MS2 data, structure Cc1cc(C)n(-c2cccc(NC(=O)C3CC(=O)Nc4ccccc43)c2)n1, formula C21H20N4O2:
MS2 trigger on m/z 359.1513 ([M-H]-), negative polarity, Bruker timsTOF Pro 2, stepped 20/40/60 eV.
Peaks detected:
95.062  41 C5H7N2-, 116.051  95 C8H6N-, 128.051  140 C9H6N-, 144.046  357 C9H6NO-, 146.061  1000 C9H8NO-, 172.040  46 C10H6NO2-, 186.104  145 C11H12N3-, 359.152  492 C21H19N4O2-
